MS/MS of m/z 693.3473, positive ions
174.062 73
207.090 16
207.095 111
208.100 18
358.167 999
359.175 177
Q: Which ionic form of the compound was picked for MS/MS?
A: [2M+Na]+
Q: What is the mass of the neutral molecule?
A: 335.1780
Q: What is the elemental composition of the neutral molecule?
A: C16H25N5OS
Q: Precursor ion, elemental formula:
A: C32H50N10NaO2S2+
Q: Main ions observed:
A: 358.167 C16H25N5NaOS+, 174.062 C7H9N3NaO+
Q: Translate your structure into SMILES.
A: CCc1cc(NC(=O)NC(C)c2nc(C(C)(C)C)cs2)n(C)n1
Q: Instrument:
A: Bruker timsTOF Pro 2
Q: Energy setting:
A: 20/40/60 eV combined
Q: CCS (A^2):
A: 267.6
